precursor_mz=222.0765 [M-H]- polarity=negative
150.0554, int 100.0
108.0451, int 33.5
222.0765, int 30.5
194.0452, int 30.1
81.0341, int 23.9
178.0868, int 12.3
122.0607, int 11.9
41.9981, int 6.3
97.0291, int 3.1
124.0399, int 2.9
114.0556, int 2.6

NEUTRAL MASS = 223.0845
CANDIDATE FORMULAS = C6H14ClN5O2 (+0.8 ppm), C9H15F2NOS (-2.1 ppm), C12H14FNS (+3.0 ppm), C11H13NO4 (-3.1 ppm)
FORMULA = C11H13NO4
FRAGMENTS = 194.0452 C9H8NO4-, 178.0868 C10H12NO2-, 150.0554 C8H8NO2-, 108.0451 C6H6NO-, 81.0341 C5H5O-
NEUTRAL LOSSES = C2H4 (ethylene) to 194.0452; CO2 (carbon dioxide) to 178.0868
GROUPS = carboxylic acid, amide, furan
SMILES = C1CC(NC(=O)c2ccoc2C)(C(=O)O)C1
INSTRUMENT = Orbitrap ID-X
COLLISION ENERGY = NCE 30
